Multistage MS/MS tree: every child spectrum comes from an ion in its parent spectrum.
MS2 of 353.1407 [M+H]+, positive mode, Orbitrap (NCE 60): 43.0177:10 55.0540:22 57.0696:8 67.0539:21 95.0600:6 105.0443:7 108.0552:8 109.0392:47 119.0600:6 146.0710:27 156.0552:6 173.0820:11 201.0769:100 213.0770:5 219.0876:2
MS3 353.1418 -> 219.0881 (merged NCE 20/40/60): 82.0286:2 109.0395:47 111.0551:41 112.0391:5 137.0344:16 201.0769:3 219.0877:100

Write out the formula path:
C16H19F2N4O3+ -(C6H8F2O)-> C10H11N4O2+
Q: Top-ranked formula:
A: C16H18F2N4O3
Q: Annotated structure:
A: Cc1c(C(=O)Nc2ccc(OC(F)F)nc2)cnn1C1CCOCC1
